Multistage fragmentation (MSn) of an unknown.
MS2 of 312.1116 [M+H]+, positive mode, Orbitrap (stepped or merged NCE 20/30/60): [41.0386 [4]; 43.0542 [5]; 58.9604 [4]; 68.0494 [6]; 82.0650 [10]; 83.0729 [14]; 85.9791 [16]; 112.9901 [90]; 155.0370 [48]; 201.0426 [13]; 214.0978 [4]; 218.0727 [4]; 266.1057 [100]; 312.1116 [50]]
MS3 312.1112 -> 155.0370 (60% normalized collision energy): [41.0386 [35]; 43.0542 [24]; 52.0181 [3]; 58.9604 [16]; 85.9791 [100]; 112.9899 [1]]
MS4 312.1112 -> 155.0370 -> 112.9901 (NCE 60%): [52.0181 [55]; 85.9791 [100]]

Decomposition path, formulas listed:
C14H19ClN3O3+ -(C7H11NO3)-> C7H8ClN2+ -(C3H6)-> C4H2ClN2+
Formula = C14H18ClN3O3
Smiles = CC(C)c1ncc(Cl)c(C(=O)N2CCC(C)(C(=O)O)C2)n1
